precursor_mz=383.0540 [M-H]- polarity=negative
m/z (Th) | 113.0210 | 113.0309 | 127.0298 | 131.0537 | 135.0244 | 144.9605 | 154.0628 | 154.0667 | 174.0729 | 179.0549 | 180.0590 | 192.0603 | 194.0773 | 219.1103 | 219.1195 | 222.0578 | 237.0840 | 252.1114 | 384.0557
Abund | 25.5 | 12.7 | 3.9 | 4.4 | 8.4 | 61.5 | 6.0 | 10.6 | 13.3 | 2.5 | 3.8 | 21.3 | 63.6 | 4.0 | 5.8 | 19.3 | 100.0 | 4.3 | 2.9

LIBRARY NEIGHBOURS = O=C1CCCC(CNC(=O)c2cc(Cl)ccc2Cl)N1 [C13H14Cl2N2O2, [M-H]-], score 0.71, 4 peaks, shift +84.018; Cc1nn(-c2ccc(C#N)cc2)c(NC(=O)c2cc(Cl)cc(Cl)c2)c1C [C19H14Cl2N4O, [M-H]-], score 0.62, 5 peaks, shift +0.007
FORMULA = C18H16Cl2F2N2O
RDBE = 10
SMILES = CN1CCC(NC(=O)c2ccc(Cl)cc2Cl)C1c1ccc(F)c(F)c1
INSTRUMENT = Bruker timsTOF Pro 2
COLLISION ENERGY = 40 eV
CCS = 186.6
